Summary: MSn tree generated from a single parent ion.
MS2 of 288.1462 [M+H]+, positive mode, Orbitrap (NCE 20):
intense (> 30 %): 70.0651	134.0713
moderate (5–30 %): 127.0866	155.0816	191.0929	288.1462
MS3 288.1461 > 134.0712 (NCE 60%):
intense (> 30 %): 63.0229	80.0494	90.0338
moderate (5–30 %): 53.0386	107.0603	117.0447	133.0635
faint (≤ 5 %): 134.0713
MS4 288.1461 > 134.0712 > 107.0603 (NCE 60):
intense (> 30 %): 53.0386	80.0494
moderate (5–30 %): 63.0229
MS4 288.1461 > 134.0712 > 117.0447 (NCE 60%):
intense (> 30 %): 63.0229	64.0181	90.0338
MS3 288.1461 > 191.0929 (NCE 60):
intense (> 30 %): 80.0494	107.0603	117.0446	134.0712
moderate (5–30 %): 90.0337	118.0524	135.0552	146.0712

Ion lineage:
C14H18N5O2+ -(C7H10N2O2)-> C7H8N3+ -(CHN)-> C6H7N2+
C14H18N5O2+ -(C7H10N2O2)-> C7H8N3+ -(H3N)-> C7H5N2+
C14H18N5O2+ -(C5H7NO)-> C9H11N4O+
FORMULA	C14H17N5O2
SMILES	O=C(CNC(=O)C1CCCN1)Nc1ccc2cn[nH]c2c1
